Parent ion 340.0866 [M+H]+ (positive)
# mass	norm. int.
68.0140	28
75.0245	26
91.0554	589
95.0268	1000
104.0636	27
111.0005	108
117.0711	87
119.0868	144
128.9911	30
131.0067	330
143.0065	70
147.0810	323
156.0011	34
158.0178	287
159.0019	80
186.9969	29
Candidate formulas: C15H15ClFN3O3 (+2.1 ppm), C13H19F2NO3S2 (+5.5 ppm), C10H15F2N5O4S (-5.8 ppm); 91 CHNOPSFCl formulas within 10 ppm
Which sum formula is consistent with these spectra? C15H15ClFN3O3
Anyone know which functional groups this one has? carboxylic acid, amide, benzene ring, pyrazole, aryl fluoride, aryl chloride
Molecular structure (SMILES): CCCn1cc(C(=O)NC(C(=O)O)c2ccc(Cl)c(F)c2)cn1
Which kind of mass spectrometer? Bruker timsTOF Pro 2
Collision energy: 60 eV
Collision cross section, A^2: 189.8
